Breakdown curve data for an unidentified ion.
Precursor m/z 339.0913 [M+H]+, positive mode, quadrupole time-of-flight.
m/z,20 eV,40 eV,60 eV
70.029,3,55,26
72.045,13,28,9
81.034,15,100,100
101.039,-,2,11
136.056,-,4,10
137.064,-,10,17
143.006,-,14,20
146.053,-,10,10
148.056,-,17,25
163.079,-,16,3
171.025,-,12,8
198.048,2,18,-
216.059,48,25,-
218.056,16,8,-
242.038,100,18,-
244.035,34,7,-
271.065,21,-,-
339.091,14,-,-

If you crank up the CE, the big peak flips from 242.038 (C11H10ClFNO2+) to 81.034 (C5H5O+).
Which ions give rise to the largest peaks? 271.065 C12H13ClFN2O2+, 242.038 C11H10ClFNO2+, 216.059 C10H12ClFNO+, 198.048 C10H10ClFN+, 163.079 C10H10FN+, 148.056 C9H7FN+, 146.053 C10H7F+, 143.006 C7H5ClF+. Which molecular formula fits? C16H16ClFN2O3. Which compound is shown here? 2-(3-chloro-4-fluorophenyl)-N-[(furan-2-yl)methyl]morpholine-4-carboxamide. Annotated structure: Fc1ccc(C2CN(C(=O)NCc3ccco3)CCO2)cc1Cl.
